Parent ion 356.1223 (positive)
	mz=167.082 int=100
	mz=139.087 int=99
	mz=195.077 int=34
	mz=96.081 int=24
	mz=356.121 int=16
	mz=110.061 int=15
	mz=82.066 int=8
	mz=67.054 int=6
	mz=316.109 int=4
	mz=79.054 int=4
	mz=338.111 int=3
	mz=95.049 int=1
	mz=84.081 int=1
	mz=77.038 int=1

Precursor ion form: [M+H]+. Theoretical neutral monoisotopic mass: 355.1144. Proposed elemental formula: C16H16F3N3O3. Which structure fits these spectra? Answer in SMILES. O=C(CN1C(=O)NC2(CCCC2)C1=O)Nc1ccccc1C(F)(F)F. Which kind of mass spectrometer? Bruker timsTOF Pro 2. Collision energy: 20/40/60 eV combined. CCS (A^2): 176.7.
